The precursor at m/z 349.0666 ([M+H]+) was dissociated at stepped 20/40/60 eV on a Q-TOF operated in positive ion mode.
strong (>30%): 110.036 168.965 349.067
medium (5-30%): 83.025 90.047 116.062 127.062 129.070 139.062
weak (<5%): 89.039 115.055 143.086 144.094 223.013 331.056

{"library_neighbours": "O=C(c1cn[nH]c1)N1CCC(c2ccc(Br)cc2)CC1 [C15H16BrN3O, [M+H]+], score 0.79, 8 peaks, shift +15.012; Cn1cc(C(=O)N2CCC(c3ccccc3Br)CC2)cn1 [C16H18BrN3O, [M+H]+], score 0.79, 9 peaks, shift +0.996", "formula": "C15H17BrN4O", "fragments": "168.965 C7H6Br+; 139.062 C5H7N4O+; 110.036 C4H4N3O+", "smiles": "O=C(c1ncn(C)n1)N1CCCC1Cc1ccc(Br)cc1"}
